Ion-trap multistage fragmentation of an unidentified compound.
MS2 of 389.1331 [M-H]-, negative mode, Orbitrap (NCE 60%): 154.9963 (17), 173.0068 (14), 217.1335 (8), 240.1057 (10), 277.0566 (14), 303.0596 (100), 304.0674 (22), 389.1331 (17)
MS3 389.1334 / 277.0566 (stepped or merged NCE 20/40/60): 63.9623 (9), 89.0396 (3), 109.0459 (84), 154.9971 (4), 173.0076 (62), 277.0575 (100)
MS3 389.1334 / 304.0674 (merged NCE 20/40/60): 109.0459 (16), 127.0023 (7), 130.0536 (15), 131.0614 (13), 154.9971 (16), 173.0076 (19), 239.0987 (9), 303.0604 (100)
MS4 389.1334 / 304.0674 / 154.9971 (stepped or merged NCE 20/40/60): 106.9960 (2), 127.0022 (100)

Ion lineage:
C20H22FN2O3S-, minus C2H10FO2 gives C18H12N2OS-
{"formula": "C20H23FN2O3S", "smiles": "Cc1cc(F)ccc1S(=O)(=O)Nc1ccc2c(c1)N(C(=O)C(C)(C)C)CC2"}
